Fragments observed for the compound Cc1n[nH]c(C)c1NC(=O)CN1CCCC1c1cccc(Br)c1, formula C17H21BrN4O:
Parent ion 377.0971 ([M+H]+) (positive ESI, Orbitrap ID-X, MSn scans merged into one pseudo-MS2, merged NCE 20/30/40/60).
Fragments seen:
(42.034,4) = C2H4N+; (44.049,2) = C2H6N+; (56.049,3) = C3H6N+; (68.049,17) = C4H6N+; (69.057,23) = C4H7N+; (89.038,12) = C7H5+; (90.046,13) = C7H6+; (91.054,2) = C7H7+; (95.060,25) = C5H7N2+; (102.046,3) = C8H6+; (112.087,21) = C5H10N3+; (115.054,32) = C9H7+; (128.062,27) = C10H8+; (129.070,67) = C10H9+; (130.078,100) = C10H10+; (142.078,11) = C11H10+; (168.965,29) = C7H6Br+; (208.996,8) = C10H10Br+; (238.023,95) = C11H13BrN+; (377.097,33) = C17H22BrN4O+
